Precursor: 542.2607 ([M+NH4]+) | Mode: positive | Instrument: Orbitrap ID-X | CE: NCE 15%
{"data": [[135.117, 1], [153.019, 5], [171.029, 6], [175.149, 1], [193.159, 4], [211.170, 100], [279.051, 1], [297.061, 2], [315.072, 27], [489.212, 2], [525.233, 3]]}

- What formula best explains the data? C26H36O11
- What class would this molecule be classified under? Fatty Acyls / Fatty acyl glycosides
- Structure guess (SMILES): CC1=CC(=O)CC(C)(C)C1CCC(C)OC1OC(COC(=O)c2cc(O)c(O)c(O)c2)C(O)C(O)C1O
